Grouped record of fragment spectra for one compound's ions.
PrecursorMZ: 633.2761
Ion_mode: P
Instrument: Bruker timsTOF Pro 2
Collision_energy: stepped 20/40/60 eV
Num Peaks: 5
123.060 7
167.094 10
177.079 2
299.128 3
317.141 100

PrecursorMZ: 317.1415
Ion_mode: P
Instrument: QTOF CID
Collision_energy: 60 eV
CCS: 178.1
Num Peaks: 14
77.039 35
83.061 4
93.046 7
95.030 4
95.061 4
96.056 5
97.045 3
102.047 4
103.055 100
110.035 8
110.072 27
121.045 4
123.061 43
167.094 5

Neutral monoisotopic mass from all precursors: 316.1344 from 633.2761 as [2M+H]+; 316.1342 from 317.1415 as [M+H]+.
From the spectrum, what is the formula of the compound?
C16H17FN4O2
Fragment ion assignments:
from the [M+H]+ precursor, 123.061 C8H8F+; 110.072 C5H8N3+; 110.035 C4H4N3O+; 103.055 C8H7+; 77.039 C6H5+
Any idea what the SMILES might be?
n1c(NC(=O)C(C)c2cccc(F)c2)cc2n1CCN(C)C2=O
